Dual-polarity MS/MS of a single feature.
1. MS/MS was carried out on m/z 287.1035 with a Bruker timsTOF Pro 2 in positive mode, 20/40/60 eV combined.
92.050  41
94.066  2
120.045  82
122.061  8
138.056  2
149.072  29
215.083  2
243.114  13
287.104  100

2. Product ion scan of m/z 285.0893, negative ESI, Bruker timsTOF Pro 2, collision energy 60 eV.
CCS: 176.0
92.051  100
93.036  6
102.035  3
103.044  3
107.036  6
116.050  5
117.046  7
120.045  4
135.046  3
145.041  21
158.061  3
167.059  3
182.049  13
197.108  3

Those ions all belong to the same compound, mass 286.0962 from 287.1035 as [M+H]+; 286.0966 from 285.0893 as [M-H]-.
- What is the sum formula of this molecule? C15H14N2O4
- Assign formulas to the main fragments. from the [M-H]- precursor, 182.049 C11H6N2O-; 145.041 C8H5N2O-; 117.046 C7H5N2-; 93.036 C6H5O-; 92.051 C6H6N-
- SMILES: Cc1ccncc1C(=O)N1CCc2occc2C1C(=O)O
